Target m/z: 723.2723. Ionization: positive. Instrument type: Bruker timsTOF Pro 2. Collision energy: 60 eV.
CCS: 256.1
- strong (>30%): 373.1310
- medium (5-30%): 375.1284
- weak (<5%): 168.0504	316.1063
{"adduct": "[2M+Na]+", "formula": "C16H22N4O3S", "rdbe": "8"}
